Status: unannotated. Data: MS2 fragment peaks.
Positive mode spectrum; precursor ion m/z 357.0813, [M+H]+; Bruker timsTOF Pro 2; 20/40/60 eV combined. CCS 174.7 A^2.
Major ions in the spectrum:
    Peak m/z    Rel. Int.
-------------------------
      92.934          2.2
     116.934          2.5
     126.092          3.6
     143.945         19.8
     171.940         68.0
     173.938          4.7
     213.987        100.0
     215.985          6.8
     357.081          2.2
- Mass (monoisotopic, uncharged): 356.0736
- Proposed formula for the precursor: C15H22BrN2O3+
- Peak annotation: 213.987 C8H9BrNO+; 171.940 C5H3BrNO+; 143.945 C4H3BrN+; 126.092 C7H12NO+
- Any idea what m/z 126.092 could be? C7H12NO+
- The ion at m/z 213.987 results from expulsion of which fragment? C7H13NO2
- Formula: C15H21BrN2O3
- Calc. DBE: 6
- Functional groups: carboxylic acid, amide, aryl bromide
- Name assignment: 3-{1-[4-bromo-1-(propan-2-yl)-1H-pyrrol-2-yl]-N-cyclopropylformamido}-2-methylpropanoic acid
- Give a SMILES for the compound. CC(CN(C(=O)c1cc(Br)cn1C(C)C)C1CC1)C(=O)O
